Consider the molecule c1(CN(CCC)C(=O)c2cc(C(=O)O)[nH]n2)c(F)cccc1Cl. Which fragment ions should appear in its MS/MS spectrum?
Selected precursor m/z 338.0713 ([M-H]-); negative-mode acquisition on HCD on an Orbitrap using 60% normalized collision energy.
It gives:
mz,intensity,formula
40.0188,50,
65.0140,100,C3HN2-
153.0450,18,
175.0061,79,
188.0142,39,
189.0212,21,
216.0087,22,
219.0686,18,
